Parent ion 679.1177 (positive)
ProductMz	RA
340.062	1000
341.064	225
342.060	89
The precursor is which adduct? [2M+H]+. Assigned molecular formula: C15H15Cl2N3O2. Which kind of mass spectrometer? Bruker timsTOF Pro 2. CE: 20 eV. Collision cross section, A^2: 262.4.
